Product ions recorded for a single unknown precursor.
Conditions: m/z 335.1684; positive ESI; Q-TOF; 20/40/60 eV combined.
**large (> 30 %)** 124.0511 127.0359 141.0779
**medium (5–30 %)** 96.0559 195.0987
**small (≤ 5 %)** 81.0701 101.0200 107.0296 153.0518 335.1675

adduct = [M+H]+
formula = C17H20F2N4O
smiles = O=C(CCc1nnc[nH]1)NC1(c2ccc(F)cc2F)CCCCC1
